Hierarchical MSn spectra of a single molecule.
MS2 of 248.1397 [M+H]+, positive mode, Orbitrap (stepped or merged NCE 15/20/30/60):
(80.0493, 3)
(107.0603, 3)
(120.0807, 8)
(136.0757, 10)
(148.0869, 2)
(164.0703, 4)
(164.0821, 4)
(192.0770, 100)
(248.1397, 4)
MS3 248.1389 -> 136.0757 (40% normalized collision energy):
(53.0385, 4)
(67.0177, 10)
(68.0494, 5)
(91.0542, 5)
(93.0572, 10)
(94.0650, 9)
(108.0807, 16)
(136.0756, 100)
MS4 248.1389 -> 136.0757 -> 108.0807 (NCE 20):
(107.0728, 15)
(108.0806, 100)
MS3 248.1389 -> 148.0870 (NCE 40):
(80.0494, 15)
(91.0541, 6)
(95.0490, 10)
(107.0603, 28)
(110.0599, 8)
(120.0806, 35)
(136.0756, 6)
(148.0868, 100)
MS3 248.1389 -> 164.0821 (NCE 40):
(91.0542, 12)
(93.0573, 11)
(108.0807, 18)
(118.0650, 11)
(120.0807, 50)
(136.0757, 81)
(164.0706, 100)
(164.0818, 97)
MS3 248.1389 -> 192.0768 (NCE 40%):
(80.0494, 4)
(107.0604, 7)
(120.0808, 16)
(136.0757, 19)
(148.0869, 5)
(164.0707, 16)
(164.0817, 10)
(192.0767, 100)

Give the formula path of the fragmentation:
C13H18N3O2+ -(C5H8O2)-> C8H10N3+
C13H18N3O2+ -(C5H8O)-> C8H10N3O+
C13H18N3O2+ -(C4H8)-> C9H10N3O2+
Neutral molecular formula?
C13H17N3O2
Predicted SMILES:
Cc1cc(C(=O)O)c2c(C)nn(C(C)(C)C)c2n1
Q: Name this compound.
1-tert-butyl-3,6-dimethyl-1H-pyrazolo[3,4-b]pyridine-4-carboxylic acid
